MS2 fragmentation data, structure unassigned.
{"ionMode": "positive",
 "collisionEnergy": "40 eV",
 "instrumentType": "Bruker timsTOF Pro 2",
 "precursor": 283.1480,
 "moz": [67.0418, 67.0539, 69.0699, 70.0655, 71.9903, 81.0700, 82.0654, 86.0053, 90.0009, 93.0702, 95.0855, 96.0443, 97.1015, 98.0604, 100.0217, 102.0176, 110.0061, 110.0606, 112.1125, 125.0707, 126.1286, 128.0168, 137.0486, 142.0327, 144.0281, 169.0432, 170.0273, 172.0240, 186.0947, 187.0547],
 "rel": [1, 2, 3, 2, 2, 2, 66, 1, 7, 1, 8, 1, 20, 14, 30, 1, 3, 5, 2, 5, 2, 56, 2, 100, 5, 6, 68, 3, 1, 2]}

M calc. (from [M+H]+): 283.1480 - 1.0073 = 282.1407 Da
Mass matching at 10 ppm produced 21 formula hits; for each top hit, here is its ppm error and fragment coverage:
C12H16F2N6 +1.0 ppm, 42%
C14H22N2O2S +1.9 ppm, 95%
C9H23ClN6S +4.9 ppm, 71%
C7H19FN8OS +7.3 ppm, 79%
Anyone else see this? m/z 187.0547 fits C7H11N2O2S+ from C14H22N2O2S but nothing from C7H19FN8OS.
Given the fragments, C14H22N2O2S is the most plausible formula (+1.9 ppm; RDBE 5).
Taking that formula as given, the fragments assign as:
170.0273 C7H8NO2S+, loss of C7H15N
142.0327 C6H8NOS+, loss of C8H15NO
128.0168 C5H6NOS+, loss of C9H17NO
100.0217 C4H6NS+, loss of C10H17NO2
98.0604 C5H8NO+, loss of C9H15NOS
97.1015 C7H13+, loss of C7H10N2O2S
95.0855 C7H11+, loss of C7H12N2O2S
90.0009 C2H4NOS+, loss of C12H19NO
82.0654 C5H8N+, loss of C9H15NO2S
Structural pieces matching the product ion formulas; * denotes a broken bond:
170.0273 *C(=O)CSc1nc(C)c(C)o1
142.0327 *CSc1nc(C)c(C)o1
128.0168 *Sc1nc(C)c(C)o1
98.0604 *c1nc(C)c(C)o1
Confirmed: Cc1nc(SCC(=O)NC2CCC(C)CC2)oc1C (C14H22N2O2S).
